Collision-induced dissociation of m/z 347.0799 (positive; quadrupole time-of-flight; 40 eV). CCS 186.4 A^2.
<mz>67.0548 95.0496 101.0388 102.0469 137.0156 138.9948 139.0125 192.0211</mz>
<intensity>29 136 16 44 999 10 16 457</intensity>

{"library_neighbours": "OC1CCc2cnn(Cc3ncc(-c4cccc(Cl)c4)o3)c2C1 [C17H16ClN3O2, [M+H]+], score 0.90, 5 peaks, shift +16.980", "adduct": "[M+H]+", "formula": "C17H15ClN2O4", "fragments": "192.0211 C10H7ClNO+; 95.0496 C6H7O+", "smiles": "O=C1OC2(CCCC2)C(=O)N1Cc1ncc(-c2cccc(Cl)c2)o1"}
